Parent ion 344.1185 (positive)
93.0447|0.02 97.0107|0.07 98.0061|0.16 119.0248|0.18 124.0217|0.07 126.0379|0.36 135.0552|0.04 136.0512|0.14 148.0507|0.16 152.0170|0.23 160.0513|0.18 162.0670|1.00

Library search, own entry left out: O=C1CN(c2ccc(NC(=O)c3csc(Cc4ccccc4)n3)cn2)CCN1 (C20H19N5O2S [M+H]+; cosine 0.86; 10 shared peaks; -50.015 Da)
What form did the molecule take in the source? [M+H]+
Formula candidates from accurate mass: C16H17N5O2S (+2.7 ppm), C17H18N3O3P (+7.7 ppm), C13H13N9O3 (-8.5 ppm), C15H16F3N3O3 (-9.2 ppm); 73 CHNOPSFCl formulas within 10 ppm
Identify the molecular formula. C16H17N5O2S
Label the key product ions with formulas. 162.0670 C8H8N3O+; 160.0513 C8H6N3O+; 152.0170 C7H6NOS+; 148.0507 C7H6N3O+; 136.0512 C6H6N3O+; 126.0379 C6H8NS+; 119.0248 C6H3N2O+; 98.0061 C4H4NS+
Compound: 2-cyclopropyl-N-[6-(3-oxopiperazin-1-yl)pyridin-3-yl]-1,3-thiazole-4-carboxamide
Deduced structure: O=C1CN(c2ccc(NC(=O)c3csc(C4CC4)n3)cn2)CCN1
Instrument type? Bruker timsTOF Pro 2
Energy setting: 60 eV
Collision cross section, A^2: 191.1
